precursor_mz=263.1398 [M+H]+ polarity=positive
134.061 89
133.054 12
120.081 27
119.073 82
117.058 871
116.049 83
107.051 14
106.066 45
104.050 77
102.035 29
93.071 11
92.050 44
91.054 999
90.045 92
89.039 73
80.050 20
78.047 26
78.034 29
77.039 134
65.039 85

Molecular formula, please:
C14H18N2O3
Loss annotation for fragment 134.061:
C6H11NO2
Compound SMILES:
N(CC(=O)OC)c1cc(C(=O)NC2CC2)ccc1C
Instrument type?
Bruker timsTOF Pro 2
CE:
60 eV
CCS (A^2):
160.5
